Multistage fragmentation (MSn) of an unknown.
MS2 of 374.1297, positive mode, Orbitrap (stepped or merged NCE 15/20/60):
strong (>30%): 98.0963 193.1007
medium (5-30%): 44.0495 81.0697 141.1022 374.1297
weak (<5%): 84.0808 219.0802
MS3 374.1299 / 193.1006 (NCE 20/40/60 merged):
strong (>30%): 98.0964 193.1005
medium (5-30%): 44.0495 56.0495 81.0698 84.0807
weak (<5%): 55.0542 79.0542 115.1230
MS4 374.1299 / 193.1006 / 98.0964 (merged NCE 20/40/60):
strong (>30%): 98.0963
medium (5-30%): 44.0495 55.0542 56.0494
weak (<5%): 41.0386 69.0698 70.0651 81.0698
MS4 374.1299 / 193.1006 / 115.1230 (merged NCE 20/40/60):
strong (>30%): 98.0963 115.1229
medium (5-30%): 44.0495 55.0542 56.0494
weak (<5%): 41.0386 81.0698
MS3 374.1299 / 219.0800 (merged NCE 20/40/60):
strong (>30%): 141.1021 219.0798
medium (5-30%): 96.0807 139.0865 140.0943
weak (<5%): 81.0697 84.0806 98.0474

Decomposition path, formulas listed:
C16H25ClN3O3S+, minus C9H8ClNO gives C7H17N2O2S+, minus CH5NO2S gives C6H12N+
C16H25ClN3O3S+, minus C9H8ClNO gives C7H17N2O2S+, minus CH2O2S gives C6H15N2+
C16H25ClN3O3S+, minus C8H10ClN gives C8H15N2O3S+
ADDUCT	[M+H]+
FORMULA	C16H24ClN3O3S
SMILES	CS(=O)(=O)NCC1CCCCN1C(=O)NCCc1ccc(Cl)cc1
